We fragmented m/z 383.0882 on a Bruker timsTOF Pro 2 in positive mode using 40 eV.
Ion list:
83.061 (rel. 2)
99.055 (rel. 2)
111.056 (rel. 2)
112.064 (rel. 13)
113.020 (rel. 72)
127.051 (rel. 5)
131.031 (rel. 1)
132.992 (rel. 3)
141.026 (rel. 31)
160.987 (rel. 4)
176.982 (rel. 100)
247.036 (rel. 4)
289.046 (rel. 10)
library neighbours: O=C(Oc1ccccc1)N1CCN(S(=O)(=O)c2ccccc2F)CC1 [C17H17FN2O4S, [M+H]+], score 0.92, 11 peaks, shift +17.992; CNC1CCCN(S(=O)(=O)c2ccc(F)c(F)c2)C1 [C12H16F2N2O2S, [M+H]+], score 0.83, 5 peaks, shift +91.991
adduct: [M+H]+
formula: C17H16F2N2O4S
groups: sulfonamide, carbamate, benzene ring, piperazine, aryl fluoride
smiles: O=C(Oc1ccccc1)N1CCN(S(=O)(=O)c2ccc(F)c(F)c2)CC1
